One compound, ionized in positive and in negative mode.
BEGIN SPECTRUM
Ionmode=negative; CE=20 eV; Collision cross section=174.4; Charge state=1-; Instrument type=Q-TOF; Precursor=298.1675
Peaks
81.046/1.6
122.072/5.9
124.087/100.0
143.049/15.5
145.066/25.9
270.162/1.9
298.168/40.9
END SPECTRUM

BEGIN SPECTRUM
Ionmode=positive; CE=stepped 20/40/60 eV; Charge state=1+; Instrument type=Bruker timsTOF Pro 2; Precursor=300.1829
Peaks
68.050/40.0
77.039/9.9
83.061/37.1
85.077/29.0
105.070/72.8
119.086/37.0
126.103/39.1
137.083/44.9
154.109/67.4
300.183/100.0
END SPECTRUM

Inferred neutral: 299.1748 from 298.1675 as [M-H]-; 299.1756 from 300.1829 as [M+H]+
1. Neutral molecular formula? C16H21N5O
2. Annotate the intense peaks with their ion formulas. from the [M-H]- precursor, 145.066 C10H9O-; 143.049 C10H7O-; 124.087 C6H10N3-; 122.072 C6H8N3-
3. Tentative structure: C(Cc1ccccc1C)C(=O)NC1CNCC1n1ccnn1
